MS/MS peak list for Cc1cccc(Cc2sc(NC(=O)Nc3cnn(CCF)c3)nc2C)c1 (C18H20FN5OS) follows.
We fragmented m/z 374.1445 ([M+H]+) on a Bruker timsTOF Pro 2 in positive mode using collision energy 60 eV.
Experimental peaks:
strong (>30%): 105.071 219.096 [C12H15N2S+]
medium (5-30%): 77.040 79.055 103.055 128.063 [C5H7FN3+] 142.078 144.084 145.089 [C5H10FN4+] 245.075 [C13H13N2OS+]
weak (<5%): 85.970 127.033 [C5H7N2S+] 127.055 143.086 149.043 175.058
CCS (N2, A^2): 193.3
